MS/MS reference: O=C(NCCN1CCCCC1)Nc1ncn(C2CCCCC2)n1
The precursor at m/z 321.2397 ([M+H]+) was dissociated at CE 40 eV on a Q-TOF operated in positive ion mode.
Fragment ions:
m/z (Th): 85.052 111.031 112.113 129.139 154.073 155.119 167.130 193.109 236.151
Relative intensity: 6 100 37 11 74 8 3 19 62
